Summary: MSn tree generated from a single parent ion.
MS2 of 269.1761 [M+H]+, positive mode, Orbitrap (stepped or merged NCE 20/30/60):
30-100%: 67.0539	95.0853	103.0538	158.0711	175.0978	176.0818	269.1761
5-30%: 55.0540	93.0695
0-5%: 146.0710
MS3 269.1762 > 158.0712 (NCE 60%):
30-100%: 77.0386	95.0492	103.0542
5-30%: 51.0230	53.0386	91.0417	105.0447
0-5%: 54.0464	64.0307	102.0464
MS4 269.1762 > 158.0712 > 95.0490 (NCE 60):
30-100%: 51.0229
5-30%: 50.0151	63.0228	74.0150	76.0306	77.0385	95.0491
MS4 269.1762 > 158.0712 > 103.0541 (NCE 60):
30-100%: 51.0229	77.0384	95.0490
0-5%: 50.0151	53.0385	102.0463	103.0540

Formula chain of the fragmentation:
C16H21N4+ -(C7H13N)-> C9H8N3+ -(CHN3)-> C8H7+
Give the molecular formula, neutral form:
C16H20N4
Any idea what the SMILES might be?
c1ccc(-n2cnc(CNC3CC4CCC3C4)n2)cc1
